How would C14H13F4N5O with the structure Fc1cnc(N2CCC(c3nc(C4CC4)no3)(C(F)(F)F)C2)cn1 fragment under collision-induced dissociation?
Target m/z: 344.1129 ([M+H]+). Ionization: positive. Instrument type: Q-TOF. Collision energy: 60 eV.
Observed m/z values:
ions = [(89.0197,100.0,"C4H3F2+"),(109.0262,83.7,"C4H4F3+"),(137.0214,47.5),(97.0197,25.6,"C4H2FN2+"),(117.0150,15.4),(164.0620,14.7,"C8H7FN3+"),(194.0529,12.8,"C9H6F2N3+"),(150.0464,12.4,"C7H5FN3+")]
CCS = 172.2
